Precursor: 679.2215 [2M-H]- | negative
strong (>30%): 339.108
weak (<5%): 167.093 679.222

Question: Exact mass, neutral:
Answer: 340.1147
Question: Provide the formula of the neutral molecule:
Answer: C15H15F3N4O2
Question: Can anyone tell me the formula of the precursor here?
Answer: C30H29F6N8O4-
Question: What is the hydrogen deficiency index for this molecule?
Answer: 9
Question: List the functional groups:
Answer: amide; benzene ring; piperidine; aryl fluoride
Question: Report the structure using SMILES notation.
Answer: O=C(Cc1cc(F)c(F)cc1F)N1CCCC(c2nc(=O)[nH][nH]2)C1
Question: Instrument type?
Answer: Bruker timsTOF Pro 2
Question: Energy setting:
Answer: 20 eV
Question: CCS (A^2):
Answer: 244.7
